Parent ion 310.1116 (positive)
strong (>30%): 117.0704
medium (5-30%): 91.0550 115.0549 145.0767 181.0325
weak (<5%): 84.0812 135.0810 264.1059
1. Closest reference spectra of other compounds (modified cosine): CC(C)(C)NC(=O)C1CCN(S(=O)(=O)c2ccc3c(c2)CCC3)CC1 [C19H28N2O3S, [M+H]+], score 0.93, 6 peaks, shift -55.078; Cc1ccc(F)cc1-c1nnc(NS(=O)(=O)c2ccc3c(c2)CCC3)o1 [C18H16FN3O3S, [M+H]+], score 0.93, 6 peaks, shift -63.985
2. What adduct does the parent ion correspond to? [M+H]+
3. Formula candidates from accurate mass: C9H18F3NO7 (+2.5 ppm), C15H19NO4S (+2.7 ppm), C11H18F2N3O3P (-3.4 ppm), C13H16FN5OS (-5.3 ppm), C8H16FN7O3S (+7.7 ppm); 42 CHNOPSFCl formulas within 10 ppm
4. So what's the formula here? C15H19NO4S
5. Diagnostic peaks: 91.0550 = benzyl/tropylium
6. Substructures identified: carboxylic acid, sulfonamide, benzene ring, pyrrolidine
7. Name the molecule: 1-(2,3-dihydro-1H-indene-5-sulfonyl)-3-methylpyrrolidine-2-carboxylic acid
8. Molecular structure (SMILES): CC1CCN(S(=O)(=O)c2ccc3c(c2)CCC3)C1C(=O)O
9. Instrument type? Bruker timsTOF Pro 2
10. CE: 40 eV
11. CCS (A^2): 167.1
